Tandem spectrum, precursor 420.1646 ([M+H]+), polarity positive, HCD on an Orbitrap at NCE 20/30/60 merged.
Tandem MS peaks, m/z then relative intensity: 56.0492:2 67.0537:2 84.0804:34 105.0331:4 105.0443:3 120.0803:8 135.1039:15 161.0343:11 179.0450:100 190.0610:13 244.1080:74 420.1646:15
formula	C20H20F3N5O2
fragments	244.1080 C13H14N3O2+, 190.0610 C9H8N3O2+, 161.0343 C8H5N2O2+, 84.0804 C5H10N+
diagnostic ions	84.0804 = tetrahydropyridinium (piperidine type)
smiles	CN(c1ncccc1C(F)(F)F)C1CCCN(C(=O)c2cc(-c3ccco3)[nH]n2)C1
